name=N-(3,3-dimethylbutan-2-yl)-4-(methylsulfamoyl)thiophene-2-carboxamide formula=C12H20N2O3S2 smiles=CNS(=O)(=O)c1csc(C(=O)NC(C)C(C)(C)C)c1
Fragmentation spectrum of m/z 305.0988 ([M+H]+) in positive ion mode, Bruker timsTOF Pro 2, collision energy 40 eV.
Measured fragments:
MZ = 203.9790,189.9631,146.9574,82.9954,126.0014,221.0056,174.9527,205.9753,110.9902,126.9846,141.9959,98.9902
Intensity = 100,70,61,61,44,40,29,11,10,10,9,8
label = C6H6NO3S2+,C5H4NO3S2+,C4H3O2S2+,C4H3S+,C5H4NOS+,C6H9N2O3S2+,C5H3O3S2+,-,C5H3OS+,-,-,-
